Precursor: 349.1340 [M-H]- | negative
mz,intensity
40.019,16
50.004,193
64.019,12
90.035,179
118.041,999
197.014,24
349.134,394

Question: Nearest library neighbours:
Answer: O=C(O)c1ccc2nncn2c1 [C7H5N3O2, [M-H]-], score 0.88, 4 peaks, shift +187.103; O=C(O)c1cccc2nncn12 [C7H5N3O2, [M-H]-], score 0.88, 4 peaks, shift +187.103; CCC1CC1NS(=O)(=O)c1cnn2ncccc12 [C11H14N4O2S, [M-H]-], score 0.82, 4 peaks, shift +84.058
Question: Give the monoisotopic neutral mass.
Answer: 350.1413
Question: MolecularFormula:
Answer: C16H22N4O3S
Question: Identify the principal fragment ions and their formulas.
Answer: 118.041 C6H4N3-; 50.004 C3N-
Question: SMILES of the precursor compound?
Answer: CC1(C)CCCCC1CC(=O)NS(=O)(=O)c1ccc2n[nH]nc2c1
Question: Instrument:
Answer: Orbitrap ID-X, MSn scans merged into one pseudo-MS2
Question: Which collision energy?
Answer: stepped or merged NCE 20/40/45/60
